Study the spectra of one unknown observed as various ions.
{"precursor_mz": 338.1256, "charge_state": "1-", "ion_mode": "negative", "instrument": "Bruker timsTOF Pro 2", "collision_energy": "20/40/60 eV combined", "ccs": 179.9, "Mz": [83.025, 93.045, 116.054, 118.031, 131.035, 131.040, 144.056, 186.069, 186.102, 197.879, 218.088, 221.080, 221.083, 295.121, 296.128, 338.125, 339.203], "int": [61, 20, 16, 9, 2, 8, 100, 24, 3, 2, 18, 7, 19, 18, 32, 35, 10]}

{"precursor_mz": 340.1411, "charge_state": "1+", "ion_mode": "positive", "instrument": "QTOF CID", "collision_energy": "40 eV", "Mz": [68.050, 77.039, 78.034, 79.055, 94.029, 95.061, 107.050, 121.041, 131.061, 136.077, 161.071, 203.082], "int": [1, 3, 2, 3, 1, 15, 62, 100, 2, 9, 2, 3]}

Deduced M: 339.1329 from 338.1256 as [M-H]-; 339.1338 from 340.1411 as [M+H]+.
Q: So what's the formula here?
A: C17H17N5O3
Q: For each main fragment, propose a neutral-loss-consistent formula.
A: from the [M+H]+ precursor, 203.082 C11H11N2O2+; 136.077 C8H10NO+; 121.041 C6H5N2O+; 107.050 C7H7O+; 95.061 C5H7N2+
Q: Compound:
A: 3-[(2-methoxyphenyl)(5-methyl-1,2,4-oxadiazol-3-yl)methyl]-1-(pyridin-3-yl)urea
Q: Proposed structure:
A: COc1ccccc1C(NC(=O)Nc1cccnc1)c1noc(C)n1
